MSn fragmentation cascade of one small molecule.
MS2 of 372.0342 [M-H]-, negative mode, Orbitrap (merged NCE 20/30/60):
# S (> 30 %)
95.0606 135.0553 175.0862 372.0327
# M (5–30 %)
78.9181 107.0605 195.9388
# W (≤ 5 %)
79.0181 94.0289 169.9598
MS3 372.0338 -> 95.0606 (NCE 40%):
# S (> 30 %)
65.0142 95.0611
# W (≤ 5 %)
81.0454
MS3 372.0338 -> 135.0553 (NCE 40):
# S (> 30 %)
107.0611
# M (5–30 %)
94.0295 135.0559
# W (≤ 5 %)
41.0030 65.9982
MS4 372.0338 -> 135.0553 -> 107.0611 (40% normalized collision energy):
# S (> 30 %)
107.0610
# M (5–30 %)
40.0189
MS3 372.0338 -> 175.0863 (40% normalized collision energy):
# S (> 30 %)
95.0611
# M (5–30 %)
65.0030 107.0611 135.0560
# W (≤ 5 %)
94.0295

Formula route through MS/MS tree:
C17H15BrN3O2- -(C12H8BrNO2)-> C5H7N2-
Formula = C17H16BrN3O2
Smiles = Cc1cc(C)n(Cc2ccc(C(=O)Nc3cccc(Br)c3)o2)n1
Name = N-(3-bromophenyl)-5-[(3,5-dimethyl-1H-pyrazol-1-yl)methyl]-2-furamide
